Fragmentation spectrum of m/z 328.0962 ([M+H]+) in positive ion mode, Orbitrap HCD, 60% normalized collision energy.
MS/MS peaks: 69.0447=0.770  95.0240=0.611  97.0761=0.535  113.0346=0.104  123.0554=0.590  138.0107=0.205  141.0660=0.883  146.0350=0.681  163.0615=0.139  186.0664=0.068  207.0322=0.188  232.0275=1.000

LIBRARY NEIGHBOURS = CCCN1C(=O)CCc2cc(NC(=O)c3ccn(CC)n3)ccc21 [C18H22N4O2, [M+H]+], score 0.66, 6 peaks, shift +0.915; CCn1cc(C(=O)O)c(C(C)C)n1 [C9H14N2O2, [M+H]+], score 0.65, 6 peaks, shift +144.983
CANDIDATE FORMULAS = C16H14ClN5O (+0.7 ppm), C12H19ClFNO6 (+1.3 ppm), C14H18FN3OS2 (+4.3 ppm); 35 CHNOPSFCl formulas within 5 ppm
FORMULA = C16H14ClN5O
GROUPS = amide, benzene ring, pyrazole, pyrimidine, aryl chloride
SMILES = CCn1ccc(C(=O)Nc2cnc(-c3cccc(Cl)c3)nc2)n1
